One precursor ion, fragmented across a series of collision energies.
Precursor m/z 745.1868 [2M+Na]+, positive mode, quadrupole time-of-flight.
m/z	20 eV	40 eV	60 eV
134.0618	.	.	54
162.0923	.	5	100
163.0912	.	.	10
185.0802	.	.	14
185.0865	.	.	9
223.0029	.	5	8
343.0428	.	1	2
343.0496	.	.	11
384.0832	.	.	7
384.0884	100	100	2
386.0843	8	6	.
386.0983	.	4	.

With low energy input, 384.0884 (C18H19NNaO5S+) is the prominent product ion; with high energy input, 162.0923 (C10H12NO+) is.
{"formula": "C18H19NO5S", "smiles": "C=CCN(c1ccc(OC)cc1)S(=O)(=O)c1cccc(C(=O)OC)c1"}
